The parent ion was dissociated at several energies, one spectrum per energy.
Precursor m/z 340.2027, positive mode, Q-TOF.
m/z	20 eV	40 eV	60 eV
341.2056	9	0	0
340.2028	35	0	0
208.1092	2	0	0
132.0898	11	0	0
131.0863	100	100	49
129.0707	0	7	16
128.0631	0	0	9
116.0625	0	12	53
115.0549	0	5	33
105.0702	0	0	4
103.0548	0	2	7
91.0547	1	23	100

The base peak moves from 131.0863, C10H11+, at the lowest energy to 91.0547, C7H7+, at the highest.
{"adduct": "[M+H]+", "formula": "C20H25N3O2", "smiles": "Cc1c(C2CN(Cc3ccc(C4CC4)cc3)CC2C(=O)O)cnn1C"}
